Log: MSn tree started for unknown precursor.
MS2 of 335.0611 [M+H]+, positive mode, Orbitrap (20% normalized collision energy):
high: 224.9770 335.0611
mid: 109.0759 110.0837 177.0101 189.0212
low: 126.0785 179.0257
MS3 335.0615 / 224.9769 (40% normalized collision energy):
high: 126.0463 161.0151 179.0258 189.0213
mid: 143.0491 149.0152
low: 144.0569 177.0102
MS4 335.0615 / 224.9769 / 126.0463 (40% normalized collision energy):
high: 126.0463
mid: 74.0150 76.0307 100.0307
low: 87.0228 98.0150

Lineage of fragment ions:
C16H16ClN2O2S+, minus C6H10N2 gives C10H6ClO2S+, minus ClO2S gives C10H6+
Q: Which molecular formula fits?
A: C16H15ClN2O2S
Q: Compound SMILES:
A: Cc1cn(S(=O)(=O)c2ccc(Cl)c3ccccc23)c(CC)n1
